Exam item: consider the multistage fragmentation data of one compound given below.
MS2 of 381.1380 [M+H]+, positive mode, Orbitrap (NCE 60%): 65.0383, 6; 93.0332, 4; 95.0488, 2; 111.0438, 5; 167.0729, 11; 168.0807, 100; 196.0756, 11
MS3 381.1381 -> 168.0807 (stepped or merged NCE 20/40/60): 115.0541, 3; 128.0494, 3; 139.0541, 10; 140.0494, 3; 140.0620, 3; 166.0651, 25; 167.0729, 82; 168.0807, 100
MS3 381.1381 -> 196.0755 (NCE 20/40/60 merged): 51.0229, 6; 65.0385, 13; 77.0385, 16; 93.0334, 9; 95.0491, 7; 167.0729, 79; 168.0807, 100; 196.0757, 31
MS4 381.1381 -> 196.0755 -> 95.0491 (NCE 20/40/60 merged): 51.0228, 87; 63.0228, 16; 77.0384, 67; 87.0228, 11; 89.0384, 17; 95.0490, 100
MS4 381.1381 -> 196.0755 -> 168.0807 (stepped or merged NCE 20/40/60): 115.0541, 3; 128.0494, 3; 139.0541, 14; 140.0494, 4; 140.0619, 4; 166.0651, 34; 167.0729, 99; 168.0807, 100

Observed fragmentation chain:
C20H21N4O2S+ -(C8H11N3O2S)-> C12H10N+
C20H21N4O2S+ -(C7H11N3OS)-> C13H10NO+ -(CO)-> C12H10N+
Formula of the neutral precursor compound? C20H20N4O2S. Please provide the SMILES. O=C(Oc1nsnc1N1CCCCC1)N(c1ccccc1)c1ccccc1.
